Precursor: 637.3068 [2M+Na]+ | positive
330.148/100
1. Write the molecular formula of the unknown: C17H22FNO3
2. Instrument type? Bruker timsTOF Pro 2
3. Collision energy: 40 eV
4. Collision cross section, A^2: 234.1
